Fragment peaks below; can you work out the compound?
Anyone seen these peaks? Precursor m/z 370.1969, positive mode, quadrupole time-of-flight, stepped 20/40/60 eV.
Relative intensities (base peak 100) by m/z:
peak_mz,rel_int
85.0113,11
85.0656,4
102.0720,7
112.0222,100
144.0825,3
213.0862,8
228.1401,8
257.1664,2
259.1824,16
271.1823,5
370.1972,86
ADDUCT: [M+H]+
NEUTRAL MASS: 369.1886
FORMULA: C18H28FN3O2S
RDBE: 6
SMILES: Cc1ncsc1CN1CC(F)CC1CN(C)C(=O)CC1CCCCO1
